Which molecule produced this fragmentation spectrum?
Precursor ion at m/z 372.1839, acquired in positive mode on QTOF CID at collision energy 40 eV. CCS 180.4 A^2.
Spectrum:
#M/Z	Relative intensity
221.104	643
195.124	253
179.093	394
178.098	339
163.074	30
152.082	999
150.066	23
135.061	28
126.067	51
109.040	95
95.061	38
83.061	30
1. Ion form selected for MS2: [M+H]+
2. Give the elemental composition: C19H22FN5O2
3. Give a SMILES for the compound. C1(NC(=O)N2CCN(c3nccc(OC)n3)CC2)CC1c1cccc(F)c1
